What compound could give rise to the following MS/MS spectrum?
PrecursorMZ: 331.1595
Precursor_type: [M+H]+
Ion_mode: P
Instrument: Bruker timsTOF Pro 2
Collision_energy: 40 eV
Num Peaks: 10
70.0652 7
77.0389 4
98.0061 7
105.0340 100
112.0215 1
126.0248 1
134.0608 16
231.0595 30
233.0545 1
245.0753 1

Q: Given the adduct [M+H]+, what is the neutral mass? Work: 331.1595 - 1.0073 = 330.1522 Da.
Taking C17H22N4OS from the 46 candidates at 10 ppm (+2.4 ppm error, RDBE 9).
Subformula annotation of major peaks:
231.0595 C12H11N2OS+, loss of C5H12N2
134.0608 C8H8NO+, loss of C9H15N3S
105.0340 C7H5O+, loss of C10H18N4S; benzoyl
98.0061 C4H4NS+, loss of C13H19N3O
77.0389 C6H5+, loss of C11H18N4OS; phenyl
70.0652 C4H8N+, loss of C13H15N3OS
Name: N-[(4-{[(3-aminocyclobutyl)(methyl)amino]methyl}-1,3-thiazol-2-yl)methyl]benzamide; Formula: C17H22N4OS; SMILES: C1C(N)CC1N(C)Cc1csc(CNC(=O)c2ccccc2)n1
